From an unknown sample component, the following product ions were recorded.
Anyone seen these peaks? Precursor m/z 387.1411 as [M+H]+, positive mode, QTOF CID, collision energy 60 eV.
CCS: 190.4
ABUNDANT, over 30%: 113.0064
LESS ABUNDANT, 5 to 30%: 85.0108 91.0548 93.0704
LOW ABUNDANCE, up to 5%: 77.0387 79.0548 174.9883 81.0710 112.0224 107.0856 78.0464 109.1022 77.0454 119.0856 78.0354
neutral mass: 386.1334
precursor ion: C17H27N2O4S2+
fragments: 174.9883 C6H7O2S2+; 112.0224 C5H6NS+; 93.0704 C7H9+; 91.0548 C7H7+; 85.0108 C4H5S+; 81.0710 C6H9+; 79.0548 C6H7+; 77.0387 C6H5+
formula: C17H26N2O4S2
rdbe: 6
groups: urea, thiophene
smiles: CS(=O)(=O)c1ccc(CNC(=O)NC2CCC3(CCOCC3)CC2)s1
